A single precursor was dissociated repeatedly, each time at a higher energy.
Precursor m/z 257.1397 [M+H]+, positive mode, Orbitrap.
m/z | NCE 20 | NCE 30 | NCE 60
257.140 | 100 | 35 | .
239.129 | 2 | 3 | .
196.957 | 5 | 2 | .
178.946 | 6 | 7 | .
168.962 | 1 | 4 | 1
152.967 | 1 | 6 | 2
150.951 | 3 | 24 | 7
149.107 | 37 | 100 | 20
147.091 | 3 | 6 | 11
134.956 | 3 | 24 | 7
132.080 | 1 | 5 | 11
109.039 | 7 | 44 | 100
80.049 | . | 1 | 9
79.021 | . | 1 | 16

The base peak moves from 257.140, C14H17N4O+, at the lowest energy to 109.039, C5H5N2O+, at the highest.
{"formula": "C14H16N4O", "smiles": "Cc1[nH]ncc1C(=O)N1CCCC1c1cccnc1"}
